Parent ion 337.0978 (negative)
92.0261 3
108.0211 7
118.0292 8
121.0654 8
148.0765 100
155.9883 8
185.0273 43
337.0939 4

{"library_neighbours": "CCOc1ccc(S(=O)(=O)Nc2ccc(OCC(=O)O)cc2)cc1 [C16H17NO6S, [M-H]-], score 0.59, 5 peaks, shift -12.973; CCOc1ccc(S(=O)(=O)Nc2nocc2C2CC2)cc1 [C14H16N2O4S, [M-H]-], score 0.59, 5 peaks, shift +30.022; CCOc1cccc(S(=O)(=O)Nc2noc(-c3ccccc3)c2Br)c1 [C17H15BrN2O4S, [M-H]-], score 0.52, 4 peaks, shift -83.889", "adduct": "[M-H]-", "neutral_mass": "338.1049", "candidate_formulas": "C14H18N4O4S (+0.6 ppm), C15H19F4O2P (-2.4 ppm), C17H20ClFN2S (+9.2 ppm); 80 CHNOPSFCl formulas within 10 ppm", "formula": "C14H18N4O4S", "fragments": "185.0273 C8H9O3S-, 121.0654 C8H9O-, 108.0211 C4H2N3O-", "groups": "amide, sulfonamide, benzene ring, pyrazole", "smiles": "CCOc1ccc(S(=O)(=O)Nc2cn(CC)nc2C(N)=O)cc1", "instrument": "Bruker timsTOF Pro 2", "collision_energy": "40 eV", "ccs": "196.1"}
